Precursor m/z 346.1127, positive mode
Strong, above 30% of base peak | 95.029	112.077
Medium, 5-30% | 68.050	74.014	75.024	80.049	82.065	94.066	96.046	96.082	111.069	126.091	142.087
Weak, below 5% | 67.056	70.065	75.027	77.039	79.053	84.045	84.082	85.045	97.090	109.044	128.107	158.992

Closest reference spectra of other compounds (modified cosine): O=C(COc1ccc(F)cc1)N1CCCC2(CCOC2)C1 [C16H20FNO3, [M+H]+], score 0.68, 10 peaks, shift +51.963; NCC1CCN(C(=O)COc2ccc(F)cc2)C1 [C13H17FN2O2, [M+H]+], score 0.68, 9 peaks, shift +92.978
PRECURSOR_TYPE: [M+H]+
Best-fit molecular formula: C15H20FNO5S
Indicative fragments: 84.082 = tetrahydropyridinium (piperidine type); 77.039 = phenyl
What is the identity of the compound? methyl 1-(3-fluorobenzenesulfonyl)-2-(methoxymethyl)piperidine-2-carboxylate
Top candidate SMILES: COCC1(C(=O)OC)CCCCN1S(=O)(=O)c1cccc(F)c1
Instrument: Bruker timsTOF Pro 2
CE: 60 eV
CCS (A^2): 168.1
